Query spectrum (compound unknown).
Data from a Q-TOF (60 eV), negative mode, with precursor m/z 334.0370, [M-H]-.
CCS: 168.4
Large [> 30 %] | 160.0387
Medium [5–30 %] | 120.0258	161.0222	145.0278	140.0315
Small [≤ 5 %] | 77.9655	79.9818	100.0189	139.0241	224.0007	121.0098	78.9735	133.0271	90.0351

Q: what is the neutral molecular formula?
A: C13H12F3NO4S
Q: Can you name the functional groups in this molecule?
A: carboxylic acid; sulfonamide; benzene ring; trifluoromethyl
Q: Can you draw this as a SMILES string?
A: O=C(O)C1C=CC(NS(=O)(=O)c2cccc(C(F)(F)F)c2)C1
